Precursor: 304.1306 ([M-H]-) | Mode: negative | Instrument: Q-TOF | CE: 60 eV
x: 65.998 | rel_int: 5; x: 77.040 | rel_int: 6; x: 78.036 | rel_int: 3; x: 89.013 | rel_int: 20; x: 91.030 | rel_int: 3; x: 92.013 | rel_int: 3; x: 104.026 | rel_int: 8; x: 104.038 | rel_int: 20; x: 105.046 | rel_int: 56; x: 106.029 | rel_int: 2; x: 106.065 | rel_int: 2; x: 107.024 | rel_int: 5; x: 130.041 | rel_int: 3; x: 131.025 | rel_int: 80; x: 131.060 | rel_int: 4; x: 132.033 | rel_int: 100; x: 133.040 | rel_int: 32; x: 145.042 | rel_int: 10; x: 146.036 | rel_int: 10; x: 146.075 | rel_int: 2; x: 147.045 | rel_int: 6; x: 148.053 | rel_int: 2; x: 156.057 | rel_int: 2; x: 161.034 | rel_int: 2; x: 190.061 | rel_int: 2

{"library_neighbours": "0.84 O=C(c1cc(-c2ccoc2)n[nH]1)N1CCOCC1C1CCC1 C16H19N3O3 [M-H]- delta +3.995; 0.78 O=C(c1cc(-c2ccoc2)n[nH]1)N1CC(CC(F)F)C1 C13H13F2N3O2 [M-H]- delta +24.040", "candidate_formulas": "C15H19N3O4 (+1.0 ppm), C13H21F2N3OS (+1.8 ppm), C8H16F5N7 (-2.8 ppm), C15H19F4NO (-7.9 ppm); 27 CHNOPSFCl formulas within 10 ppm", "formula": "C15H19N3O4", "fragments": "133.040 C7H5N2O-, 132.033 C7H4N2O-, 131.025 C7H3N2O-, 105.046 C6H5N2-, 104.038 C6H4N2-", "groups": "amide, alcohol, morpholine, furan, pyrazole", "smiles": "CC1(C)CN(C(=O)c2cc(-c3ccoc3)n[nH]2)CC(CO)O1"}
